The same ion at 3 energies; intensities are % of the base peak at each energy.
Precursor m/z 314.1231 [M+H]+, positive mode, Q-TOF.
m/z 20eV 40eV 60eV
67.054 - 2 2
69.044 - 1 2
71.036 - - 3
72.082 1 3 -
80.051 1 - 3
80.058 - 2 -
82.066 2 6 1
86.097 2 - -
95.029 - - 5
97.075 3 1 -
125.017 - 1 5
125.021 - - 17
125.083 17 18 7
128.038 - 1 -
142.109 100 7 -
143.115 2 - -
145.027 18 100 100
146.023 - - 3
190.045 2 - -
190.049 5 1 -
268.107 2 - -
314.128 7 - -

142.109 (C5H12N5+) rules the low-energy spectrum, and 145.027 (C7H4F3+) rules the high-energy one.
- Give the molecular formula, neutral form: C13H14F3N5O
- Annotated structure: CCCC(NC(=O)Cc1cc(F)c(F)cc1F)c1nnn[nH]1
